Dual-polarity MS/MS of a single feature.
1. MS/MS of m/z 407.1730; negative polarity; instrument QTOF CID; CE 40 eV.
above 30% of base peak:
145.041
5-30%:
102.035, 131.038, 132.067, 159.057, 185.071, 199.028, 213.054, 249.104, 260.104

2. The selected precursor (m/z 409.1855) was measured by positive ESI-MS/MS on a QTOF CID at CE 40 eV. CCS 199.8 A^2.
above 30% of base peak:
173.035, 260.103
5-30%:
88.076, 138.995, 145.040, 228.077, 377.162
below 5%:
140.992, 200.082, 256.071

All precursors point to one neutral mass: 408.1803 from 407.1730 as [M-H]-, 408.1782 from 409.1855 as [M+H]+.
Q: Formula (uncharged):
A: C22H24N4O4
Q: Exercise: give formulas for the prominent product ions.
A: from the [M+H]+ precursor, 260.103 C13H14N3O3+, 228.077 C12H10N3O2+, 173.035 C9H5N2O2+, 145.040 C8H5N2O+, 88.076 C4H10NO+
Q: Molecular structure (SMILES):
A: COCCN(CC(=O)Nc1cccc(C)c1C)C(=O)c1n[nH]c(=O)c2ccccc12
Q: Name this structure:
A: N-(2,3-dimethylphenyl)-2-[N-(2-methoxyethyl)-1-(4-oxo-3,4-dihydrophthalazin-1-yl)formamido]acetamide
